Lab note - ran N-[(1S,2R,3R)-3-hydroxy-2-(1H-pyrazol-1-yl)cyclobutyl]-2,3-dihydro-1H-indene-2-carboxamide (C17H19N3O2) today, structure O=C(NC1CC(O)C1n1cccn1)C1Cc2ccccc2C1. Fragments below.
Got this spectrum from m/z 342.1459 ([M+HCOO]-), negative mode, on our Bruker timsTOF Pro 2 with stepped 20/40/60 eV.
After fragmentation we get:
117.0453:32[C7H5N2-] 135.0561:999[C7H7N2O-] 160.0766:508[C10H10NO-] 278.1295:115[C17H16N3O-] 296.1404:168[C17H18N3O2-]
Ion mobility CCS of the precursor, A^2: 185.1
